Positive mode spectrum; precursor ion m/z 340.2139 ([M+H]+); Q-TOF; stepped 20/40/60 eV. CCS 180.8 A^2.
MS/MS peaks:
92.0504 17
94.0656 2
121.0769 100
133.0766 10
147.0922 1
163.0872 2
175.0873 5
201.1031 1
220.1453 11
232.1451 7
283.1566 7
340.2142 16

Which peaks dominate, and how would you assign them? 283.1566 C16H19N4O+; 232.1451 C13H18N3O+; 220.1453 C12H18N3O+; 175.0873 C10H11N2O+; 133.0766 C8H9N2+; 121.0769 C7H9N2+; 92.0504 C6H6N+
Which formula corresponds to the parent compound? C19H25N5O
Identify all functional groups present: lactam, aniline nitrogen, pyridine, pyrazole
Structural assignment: Cc1ccnc(NCC2CCC(=O)N(C3CC3)C2c2cnn(C)c2)c1
